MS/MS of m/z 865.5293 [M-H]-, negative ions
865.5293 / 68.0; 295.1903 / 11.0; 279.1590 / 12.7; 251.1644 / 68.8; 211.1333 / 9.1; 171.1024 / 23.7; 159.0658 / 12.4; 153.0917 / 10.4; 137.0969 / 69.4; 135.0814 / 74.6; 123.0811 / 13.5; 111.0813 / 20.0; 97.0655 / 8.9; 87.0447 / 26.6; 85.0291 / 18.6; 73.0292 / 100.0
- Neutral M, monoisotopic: 866.5392
- What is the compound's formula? C47H78O14
- Annotate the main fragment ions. 251.1644 C15H23O3-; 171.1024 C9H15O3-; 137.0969 C9H13O-; 135.0814 C9H11O-; 111.0813 C7H11O-; 87.0447 C4H7O2-; 85.0291 C4H5O2-; 73.0292 C3H5O2-
- Name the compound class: Lipids and lipid-like molecules > Fatty Acyls > Fatty acids and conjugates
- Biosynthetic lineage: Polyketides; Polyethers; Polyether ionophores
- What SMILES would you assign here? C1CC(C)(C2CC(OC3CCC(OC)C(C)O3)C(C)C3(OC(C4OC(O)(CO)C(C)CC4C)CC3C)O2)OC12CC(O)C(C)C(C(C)C=C(C)C(=O)C(C)CC(C)C(=O)O)O2
- Name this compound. Dianemycin
- Commonly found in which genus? Streptomyces
- Instrument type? Orbitrap ID-X, MSn scans merged into one pseudo-MS2
- Collision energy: merged NCE 20/40/45/60
